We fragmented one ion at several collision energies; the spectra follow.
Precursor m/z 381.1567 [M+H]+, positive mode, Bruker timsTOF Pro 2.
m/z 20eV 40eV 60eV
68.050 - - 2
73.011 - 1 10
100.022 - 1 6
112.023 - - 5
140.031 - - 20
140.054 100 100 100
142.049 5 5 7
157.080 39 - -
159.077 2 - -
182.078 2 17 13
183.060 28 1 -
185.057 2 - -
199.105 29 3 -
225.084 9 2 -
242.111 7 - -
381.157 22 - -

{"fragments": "199.105 C10H13F2N2+; 183.060 C8H11N2OS+; 182.078 C10H10F2N+; 140.031 C7H4F2N+", "formula": "C18H22F2N4OS", "smiles": "Cc1csc(C(C)(C)NC(=O)NC2CCN(c3c(F)cccc3F)C2)n1", "name": "1-[1-(2,6-difluorophenyl)pyrrolidin-3-yl]-3-[2-(4-methyl-1,3-thiazol-2-yl)propan-2-yl]urea"}
